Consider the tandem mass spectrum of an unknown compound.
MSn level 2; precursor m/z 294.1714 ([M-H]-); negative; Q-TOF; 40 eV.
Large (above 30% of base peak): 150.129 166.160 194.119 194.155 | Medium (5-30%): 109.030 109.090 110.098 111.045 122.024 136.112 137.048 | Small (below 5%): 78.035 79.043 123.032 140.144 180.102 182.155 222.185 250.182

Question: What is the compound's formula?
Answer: C16H25NO4
Question: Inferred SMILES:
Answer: Cc1cc(C(=O)N(CC(C)C)CC(C)(C)C)oc1C(=O)O
